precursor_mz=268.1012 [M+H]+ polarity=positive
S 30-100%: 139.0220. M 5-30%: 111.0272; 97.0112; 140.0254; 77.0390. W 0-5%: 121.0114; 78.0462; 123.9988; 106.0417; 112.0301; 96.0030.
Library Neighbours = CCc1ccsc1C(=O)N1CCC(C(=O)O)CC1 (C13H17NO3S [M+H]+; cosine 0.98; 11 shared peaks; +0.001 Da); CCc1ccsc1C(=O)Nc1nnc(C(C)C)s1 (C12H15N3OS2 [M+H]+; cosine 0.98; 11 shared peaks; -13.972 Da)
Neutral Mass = 267.0929
Candidate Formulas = C11H11F2N5O (+2.8 ppm), C13H17NO3S (+3.8 ppm), C9H17NO8 (-5.6 ppm), C12H20Cl2FN (-6.6 ppm); 18 CHNOPSFCl formulas within 10 ppm
Formula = C13H17NO3S
Fragments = 139.0220 C7H7OS+; 111.0272 C6H7S+; 97.0112 C5H5S+
Name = 1-(3-ethylthiophene-2-carbonyl)-3-methylpyrrolidine-3-carboxylic acid
Smiles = C1(C)(C(=O)O)CCN(C(=O)c2sccc2CC)C1
Instrument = Bruker timsTOF Pro 2
Collision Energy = 40 eV
Ccs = 156.8
